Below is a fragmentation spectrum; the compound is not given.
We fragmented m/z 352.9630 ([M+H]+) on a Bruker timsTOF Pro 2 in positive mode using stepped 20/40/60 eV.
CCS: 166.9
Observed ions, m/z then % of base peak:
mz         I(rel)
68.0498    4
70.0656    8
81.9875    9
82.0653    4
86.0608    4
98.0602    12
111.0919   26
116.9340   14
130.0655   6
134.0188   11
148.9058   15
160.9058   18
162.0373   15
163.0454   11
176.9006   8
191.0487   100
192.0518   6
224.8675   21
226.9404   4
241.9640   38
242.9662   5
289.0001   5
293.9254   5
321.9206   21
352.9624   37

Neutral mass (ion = [M+H]+): 352.9630 - 1.0073 = 351.9557 Da.
The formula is C10H13BrN2O3S2 (+1.8 ppm, RDBE 5).
MS2 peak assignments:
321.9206 C9H9BrNO3S2+, loss of methylamine (CH5N)
293.9254 C8H9BrNO2S2+, loss of C2H5NO
224.8675 C4H2BrO2S2+, loss of C6H12N2O
191.0487 C6H11N2O3S+, loss of C4H3BrS
160.9058 C4H2BrS+, loss of C6H12N2O3S
111.0919 C6H11N2+, loss of C4H3BrO3S2
98.0602 C5H8NO+, loss of C5H6BrNO2S2
81.9875 C4H2S+, loss of C6H12BrN2O3S
70.0656 C4H8N+, loss of C6H6BrNO3S2; pyrrolinium (proline/pyrrolidine immonium)
Substructure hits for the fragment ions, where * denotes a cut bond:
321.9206 *C(=O)C1CCN(S(=O)(=O)c2ccc(Br)s2)C1
293.9254 *C1CCN(S(=O)(=O)c2ccc(Br)s2)C1
224.8675 *S(=O)(=O)c1ccc(Br)s1
191.0487 *S(=O)(=O)N1CCC(C(=O)NC)C1
The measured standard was 1-[(5-bromothiophen-2-yl)sulfonyl]-N-methylpyrrolidine-3-carboxamide (C10H13BrN2O3S2), SMILES CNC(=O)C1CCN(S(=O)(=O)c2ccc(Br)s2)C1.
A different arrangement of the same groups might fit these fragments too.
